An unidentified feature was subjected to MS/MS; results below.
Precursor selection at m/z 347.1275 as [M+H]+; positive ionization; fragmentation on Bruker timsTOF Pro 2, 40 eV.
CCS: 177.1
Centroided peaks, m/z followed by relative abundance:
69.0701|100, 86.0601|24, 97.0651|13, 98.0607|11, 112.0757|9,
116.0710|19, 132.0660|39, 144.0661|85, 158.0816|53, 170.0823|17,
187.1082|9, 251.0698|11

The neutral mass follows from [M+H]+ as 347.1275 - 1.0073 = 346.1202 Da.
Mass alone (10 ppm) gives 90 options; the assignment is C14H22N2O6S, error +1.1 ppm, RDBE 5.
Explained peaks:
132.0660 C5H10NO3+, loss of C9H13NO3S
116.0710 C5H10NO2+, loss of C9H13NO4S
97.0651 C6H9O+, loss of C8H14N2O5S
86.0601 C4H8NO+, loss of C10H15NO5S
69.0701 C5H9+, loss of C9H14N2O6S
Fragment-to-structure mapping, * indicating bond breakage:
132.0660 *N1CCOC(C(=O)O)C1
116.0710 *C(=O)C1CN(*)CCO1
97.0651 *C(=O)C1CCCC1
86.0601 *C1CN(*)CCO1
Result: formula C14H22N2O6S, SMILES O=C(O)C1CN(S(=O)(=O)C2CN(C(=O)C3CCCC3)C2)CCO1
